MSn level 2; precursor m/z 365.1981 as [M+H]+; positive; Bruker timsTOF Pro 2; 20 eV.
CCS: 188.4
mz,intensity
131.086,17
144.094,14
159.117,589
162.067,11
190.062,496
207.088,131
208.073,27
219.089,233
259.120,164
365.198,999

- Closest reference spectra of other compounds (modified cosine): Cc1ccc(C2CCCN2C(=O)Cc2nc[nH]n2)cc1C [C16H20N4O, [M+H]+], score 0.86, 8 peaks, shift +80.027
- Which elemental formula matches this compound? C21H24N4O2
- What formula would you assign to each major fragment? 259.120 C13H15N4O2+, 219.089 C10H11N4O2+, 207.088 C9H11N4O2+, 190.062 C9H8N3O2+, 159.117 C12H15+
- The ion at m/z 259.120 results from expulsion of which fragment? C8H10
- Candidate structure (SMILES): Cc1ccc(C)c(C2CCCN2C(=O)c2nc(-c3cnn(C)c3)oc2C)c1
